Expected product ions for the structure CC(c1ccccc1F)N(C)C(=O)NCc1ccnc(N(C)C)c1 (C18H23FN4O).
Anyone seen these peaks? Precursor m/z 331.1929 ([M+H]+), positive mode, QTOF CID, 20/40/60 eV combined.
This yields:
small peaks | 150.1034,162.0668
mid-size peaks | 134.0480,135.0554,136.0999,163.0747,176.0824
big peaks | 178.0984,331.1935
CCS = 180.4
